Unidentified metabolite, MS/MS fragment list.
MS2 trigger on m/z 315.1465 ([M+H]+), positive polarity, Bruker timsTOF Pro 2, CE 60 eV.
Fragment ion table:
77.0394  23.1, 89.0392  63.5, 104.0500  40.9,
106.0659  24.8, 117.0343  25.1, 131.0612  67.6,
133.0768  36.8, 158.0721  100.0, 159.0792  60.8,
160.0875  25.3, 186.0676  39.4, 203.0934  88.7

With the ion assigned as [M+H]+, the free molecule has mass 315.1465 - 1.0073 = 314.1392.
Entry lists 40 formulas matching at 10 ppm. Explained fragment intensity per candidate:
C9H18N10OS +2.1 ppm, 93%
C16H18N4O3 +4.2 ppm, 100%
C11H16F2N8O -7.3 ppm, 93%
C9H15FN10O2 +9.2 ppm, 100%
Equal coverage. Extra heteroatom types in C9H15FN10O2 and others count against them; C16H18N4O3 stands (+4.2 ppm, RDBE 10).
Formulas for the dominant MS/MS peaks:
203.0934 C10H11N4O+, loss of C6H8O2
186.0676 C10H8N3O+, loss of C6H11NO2
160.0875 C9H10N3+, loss of C7H9NO3
158.0721 C9H8N3+, loss of C7H11NO3
117.0343 C8H5O+, loss of C8H14N4O2
104.0500 C7H6N+, loss of C9H13N3O3
89.0392 C7H5+, loss of C9H14N4O3
Matched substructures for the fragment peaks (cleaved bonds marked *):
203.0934 *NC(=O)c1ccc(-n2cncn2)cc1C
186.0676 *C(=O)c1ccc(-n2cncn2)cc1C
160.0875 *c1ccc(-n2cncn2)cc1C
158.0721 *c1ccc(-n2cncn2)cc1C
ID: Cc1cc(-n2cncn2)ccc1C(=O)NC1(C(=O)O)CCCC1  FORMULA: C16H18N4O3
